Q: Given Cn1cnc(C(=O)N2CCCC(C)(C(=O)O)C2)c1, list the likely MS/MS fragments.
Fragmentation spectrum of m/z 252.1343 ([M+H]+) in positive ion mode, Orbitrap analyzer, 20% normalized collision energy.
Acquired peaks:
DOMINANT, 30-100%: m/z 127.0502 / 206.1288 / 234.1238 / 252.1342
MINOR, 0-5%: m/z 98.0964 / 109.0403
